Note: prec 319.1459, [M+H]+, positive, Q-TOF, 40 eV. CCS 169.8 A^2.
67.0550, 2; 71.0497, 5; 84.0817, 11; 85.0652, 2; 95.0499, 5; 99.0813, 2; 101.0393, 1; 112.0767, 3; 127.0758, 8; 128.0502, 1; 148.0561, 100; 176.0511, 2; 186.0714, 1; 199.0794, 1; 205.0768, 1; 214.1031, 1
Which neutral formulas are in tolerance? C17H19FN2O3 (+2.1 ppm), C16H24ClFO3 (-3.7 ppm), C11H21F3N2O5 (-5.1 ppm), C9H24ClFN6OS (-5.9 ppm); 45 CHNOPSFCl formulas within 10 ppm
Molecular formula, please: C17H19FN2O3
Product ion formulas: 148.0561 C9H7FN+, 127.0758 C7H11O2+, 84.0817 C5H10N+, 71.0497 C4H7O+
Propose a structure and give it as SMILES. c12ccc(F)cc1[nH]cc2CC(=O)NC(C)(C(=O)OC)C1CC1
